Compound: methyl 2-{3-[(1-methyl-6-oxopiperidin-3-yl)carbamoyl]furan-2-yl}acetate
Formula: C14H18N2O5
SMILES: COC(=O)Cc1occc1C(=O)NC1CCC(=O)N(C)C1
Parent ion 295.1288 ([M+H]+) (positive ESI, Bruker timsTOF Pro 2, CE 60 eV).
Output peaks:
strong (above 30% of base peak)	109.0293
medium (5-30%)	81.0343 111.0449 139.0399
weak (below 5%)	83.0495 106.0299 135.0083
